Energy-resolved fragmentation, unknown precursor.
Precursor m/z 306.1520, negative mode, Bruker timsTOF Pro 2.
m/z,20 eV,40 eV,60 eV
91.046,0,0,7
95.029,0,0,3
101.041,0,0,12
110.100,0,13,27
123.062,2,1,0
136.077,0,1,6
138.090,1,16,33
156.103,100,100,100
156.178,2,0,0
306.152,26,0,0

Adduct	[M-H]-
Fragments	156.103 C8H14NO2-
Formula	C17H22FNO3
Smiles	CC(C(=O)N1CCCCC1CCC(=O)O)c1cccc(F)c1
